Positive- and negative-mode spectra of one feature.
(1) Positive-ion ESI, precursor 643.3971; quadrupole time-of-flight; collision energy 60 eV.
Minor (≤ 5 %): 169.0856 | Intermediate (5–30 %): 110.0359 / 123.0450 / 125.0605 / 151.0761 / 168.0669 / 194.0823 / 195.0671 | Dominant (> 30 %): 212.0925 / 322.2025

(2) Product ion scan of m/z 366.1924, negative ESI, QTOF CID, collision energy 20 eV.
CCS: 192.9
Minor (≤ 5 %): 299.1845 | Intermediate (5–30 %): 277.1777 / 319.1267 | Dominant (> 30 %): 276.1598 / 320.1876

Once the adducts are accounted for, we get 321.1949 from 643.3971 as [2M+H]+, 321.1942 from 366.1924 as [M+HCOO]-.
- What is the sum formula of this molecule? C18H27NO4
- Note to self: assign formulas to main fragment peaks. from the [2M+H]+ precursor, 322.2025 C18H28NO4+, 212.0925 C10H14NO4+, 168.0669 C8H10NO3+, 151.0761 C9H11O2+, 125.0605 C7H9O2+
- Propose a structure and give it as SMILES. COc1ccc(C(=O)NC2CCCCCCC2)cc1OCCO
